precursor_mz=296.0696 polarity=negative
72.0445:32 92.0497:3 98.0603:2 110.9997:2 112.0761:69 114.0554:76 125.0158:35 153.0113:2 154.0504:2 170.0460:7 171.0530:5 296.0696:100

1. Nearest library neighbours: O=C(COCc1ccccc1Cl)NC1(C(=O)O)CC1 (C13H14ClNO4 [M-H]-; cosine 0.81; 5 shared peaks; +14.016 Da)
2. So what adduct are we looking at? [M-H]-
3. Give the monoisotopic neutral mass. 297.0768
4. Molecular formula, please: C14H16ClNO4
5. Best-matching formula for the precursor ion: C14H15ClNO4-
6. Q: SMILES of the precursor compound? O=C(O)CN(C(=O)COCc1ccccc1Cl)C1CC1
7. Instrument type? Bruker timsTOF Pro 2
8. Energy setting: stepped 20/40/60 eV
9. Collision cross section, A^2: 169.2
